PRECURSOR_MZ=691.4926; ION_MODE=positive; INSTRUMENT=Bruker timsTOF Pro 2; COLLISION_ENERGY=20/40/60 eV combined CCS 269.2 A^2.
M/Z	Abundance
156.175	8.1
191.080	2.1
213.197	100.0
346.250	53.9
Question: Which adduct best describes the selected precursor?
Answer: [2M+H]+
Question: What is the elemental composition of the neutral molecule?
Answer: C20H31N3O2
Question: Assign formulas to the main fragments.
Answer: 346.250 C20H32N3O2+; 213.197 C12H25N2O+; 156.175 C10H22N+
Question: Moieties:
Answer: amide; urea; benzene ring
Question: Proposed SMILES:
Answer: CC(C)CC1(CNC(=O)CNC(=O)NCc2ccccc2)CCCC1
Question: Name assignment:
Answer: 2-[(benzylcarbamoyl)amino]-N-{[1-(2-methylpropyl)cyclopentyl]methyl}acetamide
